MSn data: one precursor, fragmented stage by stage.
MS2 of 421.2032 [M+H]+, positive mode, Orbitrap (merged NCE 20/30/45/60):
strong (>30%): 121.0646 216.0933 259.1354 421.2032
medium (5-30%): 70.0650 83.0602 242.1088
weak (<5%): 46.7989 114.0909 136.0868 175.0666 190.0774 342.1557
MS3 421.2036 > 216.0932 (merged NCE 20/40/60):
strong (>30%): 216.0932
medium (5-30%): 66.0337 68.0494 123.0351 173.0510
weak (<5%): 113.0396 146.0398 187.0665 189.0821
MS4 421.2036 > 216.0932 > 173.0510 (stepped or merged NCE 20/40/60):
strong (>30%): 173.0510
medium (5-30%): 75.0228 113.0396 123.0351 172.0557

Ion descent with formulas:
C24H26FN4O2+ -(C12H15NO2)-> C12H11FN3+ -(C2H5N)-> C10H6FN2+
FORMULA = C24H25FN4O2
SMILES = COc1ccc(CCC(=O)N2CCN(c3ccc(-c4ccc(F)cc4)nn3)CC2)cc1
